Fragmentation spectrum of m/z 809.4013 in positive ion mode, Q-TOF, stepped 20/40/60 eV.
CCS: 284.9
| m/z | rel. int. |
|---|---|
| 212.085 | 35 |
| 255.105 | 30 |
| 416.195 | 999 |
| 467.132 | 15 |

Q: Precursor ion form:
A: [2M+Na]+
Q: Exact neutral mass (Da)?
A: 393.2052
Q: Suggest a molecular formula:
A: C23H27N3O3
